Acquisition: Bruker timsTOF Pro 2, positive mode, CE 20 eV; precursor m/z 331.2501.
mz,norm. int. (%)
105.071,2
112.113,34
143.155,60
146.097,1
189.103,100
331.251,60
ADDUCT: [M+H]+
NEUTRAL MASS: 330.2420
FORMULA: C19H30N4O
FRAGMENTS: 189.103 C11H13N2O+, 143.155 C8H19N2+, 112.113 C7H14N+
SMILES: CNCCC1CCN(C(=O)NCC2Cc3ccccc3CN2)CC1
NAME: 4-[2-(methylamino)ethyl]-N-[(1,2,3,4-tetrahydroisoquinolin-3-yl)methyl]piperidine-1-carboxamide
